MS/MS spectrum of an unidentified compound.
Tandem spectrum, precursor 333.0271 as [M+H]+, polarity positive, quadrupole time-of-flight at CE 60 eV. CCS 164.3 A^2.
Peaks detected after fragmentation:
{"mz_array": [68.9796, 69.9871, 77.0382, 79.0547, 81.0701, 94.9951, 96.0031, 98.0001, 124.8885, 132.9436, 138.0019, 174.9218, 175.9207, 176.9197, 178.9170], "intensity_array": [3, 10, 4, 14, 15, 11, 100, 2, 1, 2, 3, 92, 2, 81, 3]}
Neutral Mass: 332.0194
Formula: C12H17BrN2O2S
Rdbe: 5
Smiles: CC(CO)(NC(=O)NCc1ccc(Br)s1)C1CC1
